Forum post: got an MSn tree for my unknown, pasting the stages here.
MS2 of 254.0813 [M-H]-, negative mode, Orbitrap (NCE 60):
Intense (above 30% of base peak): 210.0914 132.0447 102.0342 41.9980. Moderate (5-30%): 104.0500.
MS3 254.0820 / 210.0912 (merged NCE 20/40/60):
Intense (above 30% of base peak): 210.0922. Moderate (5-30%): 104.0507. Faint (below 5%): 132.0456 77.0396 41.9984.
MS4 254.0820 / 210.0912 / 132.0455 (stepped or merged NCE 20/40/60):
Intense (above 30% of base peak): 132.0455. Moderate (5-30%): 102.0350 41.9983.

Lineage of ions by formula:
C15H12NO3-, minus CO2 gives C14H12NO-, minus C6H6 gives C8H6NO-
Composition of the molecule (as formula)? C15H13NO3
Compound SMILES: O=C(NC(C(=O)O)c1ccccc1)c1ccccc1
